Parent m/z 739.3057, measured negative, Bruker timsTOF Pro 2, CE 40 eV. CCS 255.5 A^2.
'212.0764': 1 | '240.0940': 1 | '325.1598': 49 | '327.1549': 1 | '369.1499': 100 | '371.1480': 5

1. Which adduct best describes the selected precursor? [2M-H]-
2. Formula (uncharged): C17H26N2O5S
3. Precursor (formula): C34H51N4O10S2-
4. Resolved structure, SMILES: CCN(CC)S(=O)(=O)c1ccc(C(=O)NC(C(=O)O)C(C)(C)C)cc1
